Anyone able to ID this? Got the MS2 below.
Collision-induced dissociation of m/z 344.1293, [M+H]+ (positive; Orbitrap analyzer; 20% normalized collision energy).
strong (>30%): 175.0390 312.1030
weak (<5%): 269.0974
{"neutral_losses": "CH4O (methanol) to 312.1030", "formula": "C19H18FNO4", "smiles": "COc1cccc2cc(C(=O)NCC(OC)c3cccc(F)c3)oc12"}
